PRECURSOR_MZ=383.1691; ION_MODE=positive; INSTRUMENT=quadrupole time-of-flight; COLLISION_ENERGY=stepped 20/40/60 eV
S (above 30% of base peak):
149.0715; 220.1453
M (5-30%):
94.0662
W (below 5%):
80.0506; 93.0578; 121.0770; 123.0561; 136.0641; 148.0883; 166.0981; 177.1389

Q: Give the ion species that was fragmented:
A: [M+H]+
Q: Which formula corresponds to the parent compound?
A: C18H21F3N4O2
Q: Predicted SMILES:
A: CC(C)(COc1ccc(C(F)(F)F)cn1)NC(=O)c1ccc(N(C)C)nc1
